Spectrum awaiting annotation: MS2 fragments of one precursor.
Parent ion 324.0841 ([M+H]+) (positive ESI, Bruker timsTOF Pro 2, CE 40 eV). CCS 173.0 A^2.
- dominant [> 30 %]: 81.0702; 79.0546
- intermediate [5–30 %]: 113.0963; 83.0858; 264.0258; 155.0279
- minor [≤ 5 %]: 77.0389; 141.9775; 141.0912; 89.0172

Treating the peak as [M+H]+ leaves a neutral of 324.0841 - 1.0073 = 323.0768 Da.
Taking C14H17N3O2S2 from the 68 candidates at 10 ppm (+1.9 ppm error, RDBE 8).
Fragment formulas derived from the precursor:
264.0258 C11H10N3OS2+, loss of C3H8O
113.0963 C7H13O+, loss of C7H5N3OS2
83.0858 C6H11+, loss of C8H7N3O2S2
81.0702 C6H9+, loss of C8H9N3O2S2
79.0546 C6H7+, loss of C8H11N3O2S2
Structure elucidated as COCCC1(C(=O)Nc2nc(-c3ccsc3)ns2)CCC1; its formula is C14H17N3O2S2.
